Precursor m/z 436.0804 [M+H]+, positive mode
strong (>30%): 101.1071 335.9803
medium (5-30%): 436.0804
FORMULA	C18H22BrN5OS
SMILES	CCc1nc2sc(C(c3cccc(Br)c3)N3CCN(C)CC3)c(O)n2n1
INSTRUMENT	Orbitrap ID-X
COLLISION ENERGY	20% (normalized)
